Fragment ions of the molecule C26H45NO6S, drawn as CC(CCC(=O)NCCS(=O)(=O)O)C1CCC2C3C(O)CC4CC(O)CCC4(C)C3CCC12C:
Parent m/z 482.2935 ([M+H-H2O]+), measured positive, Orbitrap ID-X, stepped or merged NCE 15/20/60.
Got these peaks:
# Strong, > 30 %
81.0694	93.0694	95.0851	105.0694	107.0850	126.0217	133.1007	464.2837
